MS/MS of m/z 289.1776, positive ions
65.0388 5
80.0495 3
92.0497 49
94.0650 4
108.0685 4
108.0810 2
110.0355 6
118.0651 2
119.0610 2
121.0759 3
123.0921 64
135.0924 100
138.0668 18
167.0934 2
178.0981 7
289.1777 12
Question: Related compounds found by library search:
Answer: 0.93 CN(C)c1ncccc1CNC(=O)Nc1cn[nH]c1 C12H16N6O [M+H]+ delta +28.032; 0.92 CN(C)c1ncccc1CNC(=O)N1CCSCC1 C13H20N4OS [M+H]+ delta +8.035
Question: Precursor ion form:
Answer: [M+H]+
Question: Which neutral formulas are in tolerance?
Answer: C14H20N6O (+1.6 ppm), C14H28N2S2 (+3.2 ppm), C18H24O3 (-7.7 ppm); 14 CHNOPSFCl formulas within 10 ppm
Question: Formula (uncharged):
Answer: C14H20N6O
Question: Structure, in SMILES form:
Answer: n1cc(NC(=O)NCc2cccnc2N(C)C)cn1CC
Question: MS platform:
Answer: Bruker timsTOF Pro 2
Question: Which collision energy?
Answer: 20/40/60 eV combined
Question: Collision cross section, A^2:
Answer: 170.8
